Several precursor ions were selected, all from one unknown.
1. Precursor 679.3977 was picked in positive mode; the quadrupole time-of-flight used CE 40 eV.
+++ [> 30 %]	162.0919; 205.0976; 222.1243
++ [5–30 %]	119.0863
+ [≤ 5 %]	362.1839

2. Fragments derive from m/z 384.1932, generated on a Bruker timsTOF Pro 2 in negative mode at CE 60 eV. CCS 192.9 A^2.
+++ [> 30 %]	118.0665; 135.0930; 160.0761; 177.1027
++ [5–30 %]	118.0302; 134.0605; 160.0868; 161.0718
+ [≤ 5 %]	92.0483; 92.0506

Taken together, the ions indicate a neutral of 339.1952 from 679.3977 as [2M+H]+, 339.1950 from 384.1932 as [M+HCOO]-.
Formula	C20H25N3O2
Fragments	from the [M+HCOO]- precursor, 177.1027 C10H13N2O-, 160.0761 C10H10NO-, 135.0930 C8H11N2-, 134.0605 C8H8NO-, 118.0665 C8H8N-
Smiles	N(C(=O)NC(C)c1cccc(NC(C)=O)c1)C(C)c1ccc(C)cc1
Name	N-{3-[1-({[1-(4-methylphenyl)ethyl]carbamoyl}amino)ethyl]phenyl}acetamide
